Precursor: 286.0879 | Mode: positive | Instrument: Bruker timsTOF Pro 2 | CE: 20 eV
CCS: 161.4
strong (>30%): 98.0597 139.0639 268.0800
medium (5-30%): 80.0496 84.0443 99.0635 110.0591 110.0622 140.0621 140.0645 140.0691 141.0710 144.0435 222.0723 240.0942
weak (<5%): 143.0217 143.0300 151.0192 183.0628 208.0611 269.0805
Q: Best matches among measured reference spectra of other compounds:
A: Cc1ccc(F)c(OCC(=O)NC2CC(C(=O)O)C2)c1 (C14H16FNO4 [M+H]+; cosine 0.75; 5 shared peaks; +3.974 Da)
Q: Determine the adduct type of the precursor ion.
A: [M+H]+
Q: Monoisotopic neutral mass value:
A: 285.0813
Q: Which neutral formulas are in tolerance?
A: C8H14ClF2N5O2 (+0.8 ppm), C13H13F2NO4 (-2.2 ppm), C13H17Cl2N3 (+2.4 ppm); 34 CHNOPSFCl formulas within 10 ppm
Q: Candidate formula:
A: C13H13F2NO4
Q: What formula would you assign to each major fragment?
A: 268.0800 C13H12F2NO3+; 222.0723 C12H10F2NO+; 151.0192 C8H4FO2+; 110.0591 C6H8NO+; 98.0597 C5H8NO+; 84.0443 C4H6NO+; 80.0496 C5H6N+
Q: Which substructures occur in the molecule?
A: carboxylic acid, amide, benzene ring, aryl fluoride
Q: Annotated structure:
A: O=C(COc1ccc(F)cc1F)NC1CC(C(=O)O)C1
